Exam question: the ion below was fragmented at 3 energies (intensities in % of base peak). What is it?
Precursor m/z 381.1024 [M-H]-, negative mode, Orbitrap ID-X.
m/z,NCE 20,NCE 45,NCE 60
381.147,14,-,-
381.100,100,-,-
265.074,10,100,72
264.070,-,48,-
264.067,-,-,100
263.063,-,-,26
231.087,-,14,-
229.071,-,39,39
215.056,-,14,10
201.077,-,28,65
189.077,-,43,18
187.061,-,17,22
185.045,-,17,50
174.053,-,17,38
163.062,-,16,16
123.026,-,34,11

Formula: C19H18N4O3S
Smiles: CSc1ccccc1C(=O)Nc1nn(C)c2c1C(c1ccco1)CC(=O)N2
